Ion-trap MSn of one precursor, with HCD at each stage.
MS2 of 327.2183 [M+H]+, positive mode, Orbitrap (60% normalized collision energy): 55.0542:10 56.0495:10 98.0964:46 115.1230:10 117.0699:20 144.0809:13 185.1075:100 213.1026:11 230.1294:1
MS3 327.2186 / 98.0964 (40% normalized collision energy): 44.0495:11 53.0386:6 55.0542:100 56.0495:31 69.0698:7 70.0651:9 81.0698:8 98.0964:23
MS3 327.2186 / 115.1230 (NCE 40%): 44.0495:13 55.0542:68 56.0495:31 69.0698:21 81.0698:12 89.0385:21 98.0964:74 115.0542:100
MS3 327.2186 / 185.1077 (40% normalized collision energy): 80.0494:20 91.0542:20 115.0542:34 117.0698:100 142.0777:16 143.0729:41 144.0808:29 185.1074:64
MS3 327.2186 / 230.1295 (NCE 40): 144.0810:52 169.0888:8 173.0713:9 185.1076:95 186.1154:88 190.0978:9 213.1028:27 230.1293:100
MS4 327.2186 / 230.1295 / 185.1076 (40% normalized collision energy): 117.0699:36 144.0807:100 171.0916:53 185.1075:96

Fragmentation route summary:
C19H27N4O+, minus C13H15N3O gives C6H12N+
C19H27N4O+, minus C13H12N2O gives C6H15N2+
C19H27N4O+, minus C7H14N2O gives C12H13N2+
C19H27N4O+, minus C6H11N gives C13H16N3O+, minus CH3NO gives C12H13N2+
Molecular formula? C19H26N4O. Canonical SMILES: Cc1cc(C)n(-c2ccc(CC(=O)N3CC(CN)CC3C)cc2)n1.
